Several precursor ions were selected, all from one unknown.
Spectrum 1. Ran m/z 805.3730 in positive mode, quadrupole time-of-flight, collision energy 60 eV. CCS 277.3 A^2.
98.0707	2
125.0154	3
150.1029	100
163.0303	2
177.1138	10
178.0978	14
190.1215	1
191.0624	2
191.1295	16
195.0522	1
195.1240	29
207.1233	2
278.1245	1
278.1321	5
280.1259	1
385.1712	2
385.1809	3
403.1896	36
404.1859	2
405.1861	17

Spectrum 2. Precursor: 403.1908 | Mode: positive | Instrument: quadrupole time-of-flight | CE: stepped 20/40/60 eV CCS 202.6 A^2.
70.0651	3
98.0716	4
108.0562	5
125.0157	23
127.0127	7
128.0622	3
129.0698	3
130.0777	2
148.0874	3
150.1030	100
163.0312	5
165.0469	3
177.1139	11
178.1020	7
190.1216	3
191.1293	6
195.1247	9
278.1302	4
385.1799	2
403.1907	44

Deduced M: 402.1829 from 805.3730 as [2M+H]+; 402.1835 from 403.1908 as [M+H]+.
FORMULA	C21H27ClN4O2
FRAGMENTS	from the [M+H]+ precursor, 195.1247 C9H15N4O+, 191.1293 C10H15N4+, 177.1139 C9H13N4+, 150.1030 C8H12N3+, 125.0157 C7H6Cl+
SMILES	Cn1ccc(N2CCCC(NCC3(c4ccc(Cl)cc4)CCOCC3)C2=O)n1
NAME	3-({[4-(4-chlorophenyl)oxan-4-yl]methyl}amino)-1-(1-methyl-1H-pyrazol-3-yl)piperidin-2-one
